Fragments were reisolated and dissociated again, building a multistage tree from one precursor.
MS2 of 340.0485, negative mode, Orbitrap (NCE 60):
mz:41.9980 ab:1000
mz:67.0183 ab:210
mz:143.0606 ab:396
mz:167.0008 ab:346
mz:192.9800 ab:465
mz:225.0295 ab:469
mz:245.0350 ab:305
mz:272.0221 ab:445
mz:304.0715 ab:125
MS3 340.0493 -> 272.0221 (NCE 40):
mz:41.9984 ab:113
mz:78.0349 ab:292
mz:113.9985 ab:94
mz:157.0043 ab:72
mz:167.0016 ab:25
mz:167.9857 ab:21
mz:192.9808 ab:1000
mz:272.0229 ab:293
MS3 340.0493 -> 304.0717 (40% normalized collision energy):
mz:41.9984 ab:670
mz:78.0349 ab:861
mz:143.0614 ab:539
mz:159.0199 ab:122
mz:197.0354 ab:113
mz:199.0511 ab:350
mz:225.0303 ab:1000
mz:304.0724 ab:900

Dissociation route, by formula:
C17H11ClN3O3- -(C4H4O)-> C13H7ClN3O2-
C17H11ClN3O3- -(ClH)-> C17H10N3O3-
Which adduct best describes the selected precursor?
[M-H]-
Top-ranked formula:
C17H12ClN3O3
Structure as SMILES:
O=C(Nc1ccc(NC(=O)c2ccco2)c(Cl)c1)c1cccnc1
